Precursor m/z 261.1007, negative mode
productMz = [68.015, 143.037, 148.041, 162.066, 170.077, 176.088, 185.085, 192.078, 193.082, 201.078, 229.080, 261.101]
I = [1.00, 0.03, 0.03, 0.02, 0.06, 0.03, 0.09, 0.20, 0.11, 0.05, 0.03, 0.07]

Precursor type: [M-H]-
Molecular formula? C12H14N4O3
Which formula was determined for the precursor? C12H13N4O3-
Identified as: N-[5-(oxan-3-yl)-1H-pyrazol-3-yl]-1,2-oxazole-3-carboxamide
Output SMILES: N(C(=O)c1ccon1)c1cc(C2CCCOC2)[nH]n1
MS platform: Bruker timsTOF Pro 2
Energy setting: 20 eV
CCS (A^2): 163.1
